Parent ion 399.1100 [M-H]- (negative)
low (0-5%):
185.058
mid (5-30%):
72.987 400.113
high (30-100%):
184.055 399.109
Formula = C17H19F3N4O2S
Precursor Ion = C17H18F3N4O2S-
Smiles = CC(NC(=O)Nc1nnc(C2CCOCC2)s1)c1cccc(C(F)(F)F)c1
Instrument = Bruker timsTOF Pro 2
Collision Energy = 20/40/60 eV combined
Ccs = 210.8
